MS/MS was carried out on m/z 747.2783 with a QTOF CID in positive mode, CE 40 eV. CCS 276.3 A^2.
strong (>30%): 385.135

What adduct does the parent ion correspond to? [2M+Na]+. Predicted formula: C19H20F2N2O3.
